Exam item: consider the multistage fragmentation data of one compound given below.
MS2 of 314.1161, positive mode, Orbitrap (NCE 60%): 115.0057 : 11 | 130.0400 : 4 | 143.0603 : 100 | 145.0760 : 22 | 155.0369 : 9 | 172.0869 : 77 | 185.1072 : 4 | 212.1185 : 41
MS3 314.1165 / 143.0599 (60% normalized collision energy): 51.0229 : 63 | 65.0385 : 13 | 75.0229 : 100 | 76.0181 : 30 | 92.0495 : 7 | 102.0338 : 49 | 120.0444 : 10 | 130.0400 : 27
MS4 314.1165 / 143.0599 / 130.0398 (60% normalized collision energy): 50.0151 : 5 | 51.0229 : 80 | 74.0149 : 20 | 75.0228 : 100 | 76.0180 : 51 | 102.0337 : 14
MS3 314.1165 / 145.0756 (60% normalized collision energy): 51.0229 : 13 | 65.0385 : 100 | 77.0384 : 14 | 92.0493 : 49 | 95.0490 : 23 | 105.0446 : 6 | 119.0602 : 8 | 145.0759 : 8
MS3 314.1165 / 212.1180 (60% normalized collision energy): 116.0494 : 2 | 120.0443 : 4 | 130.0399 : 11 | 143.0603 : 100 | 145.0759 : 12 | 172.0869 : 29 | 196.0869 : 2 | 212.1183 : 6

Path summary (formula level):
C16H17ClN5+, minus C7H10ClN3 gives C9H7N2+
C16H17ClN5+, minus C7H8ClN3 gives C9H9N2+
C16H17ClN5+, minus C3H3ClN2 gives C13H14N3+
Ion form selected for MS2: [M+H]+. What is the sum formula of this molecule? C16H16ClN5. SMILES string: Cc1nc2ccccc2nc1N1CC(Cn2cc(Cl)cn2)C1. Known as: 2-{3-[(4-chloro-1H-pyrazol-1-yl)methyl]azetidin-1-yl}-3-methylquinoxaline.
